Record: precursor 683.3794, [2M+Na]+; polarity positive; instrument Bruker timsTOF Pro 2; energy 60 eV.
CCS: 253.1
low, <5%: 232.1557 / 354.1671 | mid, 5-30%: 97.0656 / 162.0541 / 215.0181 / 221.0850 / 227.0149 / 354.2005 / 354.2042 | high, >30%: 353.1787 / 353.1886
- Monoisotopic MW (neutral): 330.1943
- Provide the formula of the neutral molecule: C19H26N2O3
- Ion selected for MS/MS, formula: C38H52N4NaO6+
- Main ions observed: 162.0541 C9H8NO2+; 97.0656 C6H9O+
- What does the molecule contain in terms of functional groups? methoxy, urea, benzene ring
- Any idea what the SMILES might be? COc1ccc2c(c1)CCCC2CNC(=O)NC1CC2CCC1O2
